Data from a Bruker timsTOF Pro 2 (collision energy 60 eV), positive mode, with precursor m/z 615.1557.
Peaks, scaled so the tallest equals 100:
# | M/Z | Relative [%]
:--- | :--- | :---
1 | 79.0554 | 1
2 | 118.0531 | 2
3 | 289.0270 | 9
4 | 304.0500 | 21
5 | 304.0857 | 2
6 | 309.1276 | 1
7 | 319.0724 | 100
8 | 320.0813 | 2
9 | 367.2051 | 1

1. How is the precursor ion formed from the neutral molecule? [2M+Na]+
2. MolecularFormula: C13H16N2O4S
3. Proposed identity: 1-(2,5-dimethoxybenzenesulfonyl)-3,5-dimethyl-1H-pyrazole
4. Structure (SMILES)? COc1ccc(OC)c(S(=O)(=O)n2nc(C)cc2C)c1
